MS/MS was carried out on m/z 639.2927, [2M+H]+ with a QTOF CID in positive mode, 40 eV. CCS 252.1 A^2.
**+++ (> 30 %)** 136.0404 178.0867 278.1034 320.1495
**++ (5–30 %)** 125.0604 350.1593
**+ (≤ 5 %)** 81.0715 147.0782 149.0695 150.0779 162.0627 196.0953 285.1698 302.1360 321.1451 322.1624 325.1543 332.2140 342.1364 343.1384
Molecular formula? C17H21NO5. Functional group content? carboxylic acid; amide; benzene ring. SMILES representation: CC(C)Oc1ccc(C(=O)O)cc1NC(=O)C1CC2CCC1O2.
